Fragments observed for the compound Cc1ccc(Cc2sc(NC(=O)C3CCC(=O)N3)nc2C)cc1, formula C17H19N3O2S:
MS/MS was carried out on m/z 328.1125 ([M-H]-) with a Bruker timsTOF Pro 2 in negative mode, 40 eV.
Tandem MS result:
81.046 4 C4H5N2-
82.032 5 C4H4NO-
112.010 100 C4H4N2S-
152.047 84
190.071 8 C11H12NS-
215.065 2 C12H11N2S-
217.080 22 C12H13N2S-
257.110 2 C15H17N2S-
328.115 9 C17H18N3O2S-
